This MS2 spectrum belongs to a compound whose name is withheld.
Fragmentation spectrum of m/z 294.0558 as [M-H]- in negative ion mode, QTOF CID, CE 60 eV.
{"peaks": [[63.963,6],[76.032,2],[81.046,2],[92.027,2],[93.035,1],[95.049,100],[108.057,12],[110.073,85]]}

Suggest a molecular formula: C12H13N3O4S
Detected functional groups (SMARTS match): carboxylic acid, aniline nitrogen, sulfonamide, benzene ring, pyrazole
Propose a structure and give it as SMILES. Cc1cc(NS(=O)(=O)c2cccc(C(=O)O)c2)n(C)n1
